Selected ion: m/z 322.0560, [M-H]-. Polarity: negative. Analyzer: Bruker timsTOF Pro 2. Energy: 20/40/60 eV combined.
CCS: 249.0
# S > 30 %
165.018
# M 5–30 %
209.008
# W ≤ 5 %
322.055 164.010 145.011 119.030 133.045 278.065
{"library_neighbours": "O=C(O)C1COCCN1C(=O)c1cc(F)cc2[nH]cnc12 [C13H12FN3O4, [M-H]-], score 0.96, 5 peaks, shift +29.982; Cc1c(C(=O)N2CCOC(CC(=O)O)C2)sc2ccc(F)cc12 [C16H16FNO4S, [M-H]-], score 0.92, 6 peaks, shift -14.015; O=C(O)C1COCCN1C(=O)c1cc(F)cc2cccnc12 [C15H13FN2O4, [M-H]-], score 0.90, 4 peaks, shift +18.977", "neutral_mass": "323.0628", "candidate_formulas": "C15H14FNO4S (+1.6 ppm), C11H19ClN3O2PS (+2.7 ppm), C15H17NO3S2 (-5.3 ppm), C10H9N7O6 (+5.7 ppm), C12H16Cl2FN3O2 (+9.0 ppm); 76 CHNOPSFCl formulas within 10 ppm", "formula": "C15H14FNO4S", "fragments": "165.018 C9H6FS-, 164.010 C9H5FS-, 145.011 C9H5S-", "smiles": "Cc1c(C(=O)N2CCOCC2C(=O)O)sc2cccc(F)c12"}
